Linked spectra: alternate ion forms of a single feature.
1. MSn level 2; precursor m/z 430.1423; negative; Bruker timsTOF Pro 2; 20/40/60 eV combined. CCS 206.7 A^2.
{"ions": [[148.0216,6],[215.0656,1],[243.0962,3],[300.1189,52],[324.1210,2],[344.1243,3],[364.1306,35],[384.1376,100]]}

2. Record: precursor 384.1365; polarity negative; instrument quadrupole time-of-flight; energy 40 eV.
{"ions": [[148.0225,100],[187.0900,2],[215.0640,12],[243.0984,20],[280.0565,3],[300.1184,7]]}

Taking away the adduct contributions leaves 385.1441 from 430.1423 as [M+HCOO]-, 385.1438 from 384.1365 as [M-H]-.
Formula: C18H22F3N3OS
Interpreted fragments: from the [M-H]- precursor, 300.1184 C16H18N3OS-, 215.0640 C12H11N2S-, 148.0225 C8H6NS-
Give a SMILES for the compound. Cc1ccc2sc(CN3CCCC(CNC(=O)CC(F)(F)F)C3)nc2c1
